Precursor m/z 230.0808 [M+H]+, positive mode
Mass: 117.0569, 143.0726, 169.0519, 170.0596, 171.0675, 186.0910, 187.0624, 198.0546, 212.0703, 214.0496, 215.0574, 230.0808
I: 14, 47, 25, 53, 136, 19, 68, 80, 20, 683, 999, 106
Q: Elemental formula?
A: C13H11NO3
Q: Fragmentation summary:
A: 215.0574 C12H9NO3+, 214.0496 C12H8NO3+, 198.0546 C12H8NO2+, 187.0624 C11H9NO2+, 171.0675 C11H9NO+
Q: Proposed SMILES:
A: COc1ccc(C(=O)O)cc1-c1ccccn1
Q: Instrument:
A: Orbitrap ID-X
Q: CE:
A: NCE 45
